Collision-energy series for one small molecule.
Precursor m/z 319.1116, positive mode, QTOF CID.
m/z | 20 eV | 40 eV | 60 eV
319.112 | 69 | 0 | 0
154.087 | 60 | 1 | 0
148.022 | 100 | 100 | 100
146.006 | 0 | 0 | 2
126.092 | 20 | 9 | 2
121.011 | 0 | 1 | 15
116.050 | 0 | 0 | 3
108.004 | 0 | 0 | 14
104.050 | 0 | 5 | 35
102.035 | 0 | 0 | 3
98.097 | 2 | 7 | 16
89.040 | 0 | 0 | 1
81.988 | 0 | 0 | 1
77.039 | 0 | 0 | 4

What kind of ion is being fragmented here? [M+H]+
Fragment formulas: 154.087 C8H12NO2+, 148.022 C8H6NS+, 126.092 C7H12NO+, 104.050 C7H6N+, 98.097 C6H12N+
Neutral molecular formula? C16H18N2O3S
Annotated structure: O=C(CN1CCCCCC1=O)OCc1nc2ccccc2s1
Give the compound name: (1,3-benzothiazol-2-yl)methyl 2-(2-oxoazepan-1-yl)acetate
